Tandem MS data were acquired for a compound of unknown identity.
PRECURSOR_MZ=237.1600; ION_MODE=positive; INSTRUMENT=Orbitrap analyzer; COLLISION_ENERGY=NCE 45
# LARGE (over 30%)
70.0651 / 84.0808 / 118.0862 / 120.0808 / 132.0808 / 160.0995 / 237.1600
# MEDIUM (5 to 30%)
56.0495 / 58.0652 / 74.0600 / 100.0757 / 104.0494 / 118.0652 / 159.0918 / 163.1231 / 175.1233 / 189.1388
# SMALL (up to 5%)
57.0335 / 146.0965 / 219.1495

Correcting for [M+H]+, the parent compound comes out at 237.1600 - 1.0073 = 236.1527 Da.
For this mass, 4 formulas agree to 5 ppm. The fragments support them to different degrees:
C13H20N2O2 +1.0 ppm, 99%
C6H20N8S -1.9 ppm, 24%
C10H21FN2O3 -3.8 ppm, 41%
C8H21ClN6 +4.7 ppm, 24%
Selected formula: C13H20N2O2 (error +1.0 ppm, RDBE 5).
MS2 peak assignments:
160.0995 C10H12N2+, loss of C3H9O2
132.0808 C9H10N+, loss of C4H11NO2
120.0808 C8H10N+, loss of C5H11NO2
118.0862 C5H12NO2+, loss of C8H9N
84.0808 C5H10N+, loss of C8H11NO2
70.0651 C4H8N+, loss of C9H13NO2
56.0495 C3H6N+, loss of C10H15NO2
Which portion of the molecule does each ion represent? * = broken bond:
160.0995 *N1CCN(c2ccccc2)CC1
Spectrum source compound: OCC(O)CN1CCN(c2ccccc2)CC1, C13H20N2O2.
